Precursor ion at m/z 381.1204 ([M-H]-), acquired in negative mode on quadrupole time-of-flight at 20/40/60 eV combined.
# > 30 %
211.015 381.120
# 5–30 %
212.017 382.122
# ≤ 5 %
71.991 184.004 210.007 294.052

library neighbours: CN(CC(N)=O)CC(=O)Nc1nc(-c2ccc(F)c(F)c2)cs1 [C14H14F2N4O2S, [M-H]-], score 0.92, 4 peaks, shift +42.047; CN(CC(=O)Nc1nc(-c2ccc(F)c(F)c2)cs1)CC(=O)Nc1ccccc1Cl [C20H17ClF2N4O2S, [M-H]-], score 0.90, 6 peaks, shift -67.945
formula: C17H20F2N4O2S
fragments: 211.015 C9H5F2N2S-, 210.007 C9H4F2N2S-
smiles: CC(C)NC(=O)CN(C)CC(=O)Nc1nc(-c2ccc(F)c(F)c2)cs1
